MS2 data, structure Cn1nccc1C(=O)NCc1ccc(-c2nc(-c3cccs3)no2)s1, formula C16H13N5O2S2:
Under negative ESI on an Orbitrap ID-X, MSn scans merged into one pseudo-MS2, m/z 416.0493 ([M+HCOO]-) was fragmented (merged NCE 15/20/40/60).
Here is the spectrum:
41.9982	3	CNO-
82.9957	18	C4H3S-
95.9910	5
107.9911	3	C5H2NS-
124.0512	3	C5H6N3O-
150.9964	100	C6H3N2OS-
232.9839	3	C10H5N2OS2-
260.0596	2	C11H10N5OS-
370.0417	28	C16H12N5O2S2-
